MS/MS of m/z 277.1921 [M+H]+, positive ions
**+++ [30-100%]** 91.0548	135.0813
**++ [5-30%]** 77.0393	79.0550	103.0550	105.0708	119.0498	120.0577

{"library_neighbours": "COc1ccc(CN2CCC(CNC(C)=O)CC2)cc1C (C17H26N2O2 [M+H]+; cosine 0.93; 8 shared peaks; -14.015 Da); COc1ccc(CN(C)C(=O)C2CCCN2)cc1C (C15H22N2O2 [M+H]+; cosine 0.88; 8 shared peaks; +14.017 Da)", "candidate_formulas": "C13H25FN2O3 (-0.4 ppm), C16H24N2O2 (+3.8 ppm), C11H25ClN6 (+6.9 ppm), C13H28N2O2S (-8.4 ppm), C11H22F2N6 (-9.3 ppm); 9 CHNOPSFCl formulas within 10 ppm", "formula": "C16H24N2O2", "smiles": "c1(CN(C)C(=O)C2CCCC2N)ccc(OC)c(C)c1", "instrument": "Bruker timsTOF Pro 2", "collision_energy": "60 eV", "ccs": "171.0"}
